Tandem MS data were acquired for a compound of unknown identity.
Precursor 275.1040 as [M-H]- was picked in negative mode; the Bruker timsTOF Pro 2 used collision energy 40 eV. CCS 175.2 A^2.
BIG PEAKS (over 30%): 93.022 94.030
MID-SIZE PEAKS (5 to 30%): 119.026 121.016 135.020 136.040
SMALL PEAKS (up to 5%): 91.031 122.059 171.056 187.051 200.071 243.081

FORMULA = C14H16N2O4
NAME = 6-hydroxy-N-[2-methoxy-1-(5-methylfuran-2-yl)ethyl]pyridine-3-carboxamide
SMILES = COCC(NC(=O)c1ccc(O)nc1)c1ccc(C)o1
